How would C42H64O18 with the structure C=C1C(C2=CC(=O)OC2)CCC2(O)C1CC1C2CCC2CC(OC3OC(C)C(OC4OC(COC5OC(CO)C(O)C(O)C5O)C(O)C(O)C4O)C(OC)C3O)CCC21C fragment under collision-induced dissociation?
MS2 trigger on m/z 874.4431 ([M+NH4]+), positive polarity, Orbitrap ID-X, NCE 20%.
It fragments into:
strong (>30%): 85.028 [C4H5O2+] 91.054 [C7H7+] 111.044 [C6H7O2+] 129.054 [C6H9O3+] 145.049 [C6H9O4+] 221.066 [C8H13O7+] 323.134 [C13H23O9+] 373.237 [C23H33O4+]
medium (5-30%): 77.059 [C3H9O2+] 99.044 [C5H7O2+] 117.055 [C5H9O3+] 143.070 [C7H11O3+] 191.070 [C11H11O3+] 211.097 [C11H15O4+] 273.098 [C12H17O7+] 337.216 [C23H29O2+]
